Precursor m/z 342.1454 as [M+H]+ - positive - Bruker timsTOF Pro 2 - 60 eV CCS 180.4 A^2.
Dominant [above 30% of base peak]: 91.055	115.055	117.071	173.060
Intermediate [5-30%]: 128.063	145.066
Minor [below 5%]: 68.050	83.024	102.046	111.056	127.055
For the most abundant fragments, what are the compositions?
173.060 C11H9O2+; 117.071 C9H9+; 115.055 C9H7+
Composition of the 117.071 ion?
C9H9+
Identify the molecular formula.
C18H19N3O4
Propose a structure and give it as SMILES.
Cc1noc(C2CC(O)CN2C(=O)c2oc3c(C)cccc3c2C)n1
Which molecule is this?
(3R,5R)-1-(3,7-dimethyl-1-benzofuran-2-carbonyl)-5-(3-methyl-1,2,4-oxadiazol-5-yl)pyrrolidin-3-ol
